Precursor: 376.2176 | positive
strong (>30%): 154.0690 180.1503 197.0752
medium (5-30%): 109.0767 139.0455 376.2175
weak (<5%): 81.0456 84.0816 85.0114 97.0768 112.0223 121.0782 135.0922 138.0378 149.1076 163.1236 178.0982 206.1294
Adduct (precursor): [M+H]+. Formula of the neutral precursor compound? C19H29N5OS. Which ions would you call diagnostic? 84.0816 = tetrahydropyridinium (piperidine type). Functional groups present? urea, piperidine, pyrazole, thiazole. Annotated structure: CCn1cc(C2CCN(C(=O)NCCc3csc(C(C)C)n3)CC2)cn1. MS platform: Bruker timsTOF Pro 2. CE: 20/40/60 eV combined. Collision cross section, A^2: 200.4.
